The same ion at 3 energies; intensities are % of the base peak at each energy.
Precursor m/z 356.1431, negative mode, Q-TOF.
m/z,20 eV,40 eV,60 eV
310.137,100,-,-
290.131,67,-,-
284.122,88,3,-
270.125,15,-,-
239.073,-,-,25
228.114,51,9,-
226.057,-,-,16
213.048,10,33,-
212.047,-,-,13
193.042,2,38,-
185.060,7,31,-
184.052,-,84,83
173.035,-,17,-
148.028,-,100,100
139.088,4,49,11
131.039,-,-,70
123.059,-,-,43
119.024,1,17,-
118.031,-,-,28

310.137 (C15H18F2N3O2-) dominates at low energy and 148.028 (C7H4N2O2-) at high energy.
1. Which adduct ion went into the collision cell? [M+HCOO]-
2. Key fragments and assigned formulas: 310.137 C15H18F2N3O2-; 290.131 C15H17FN3O2-; 284.122 C13H16F2N3O2-; 270.125 C15H16N3O2-; 228.114 C13H14N3O-; 226.057 C10H8F2N2O2-; 213.048 C9H7F2N2O2-; 193.042 C9H6FN2O2-
3. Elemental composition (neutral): C15H19F2N3O2
4. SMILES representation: C#CC(NC(=O)NCc1cccnc1OCC(F)F)C(C)C
5. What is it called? 1-{[2-(2,2-difluoroethoxy)pyridin-3-yl]methyl}-3-(4-methylpent-1-yn-3-yl)urea
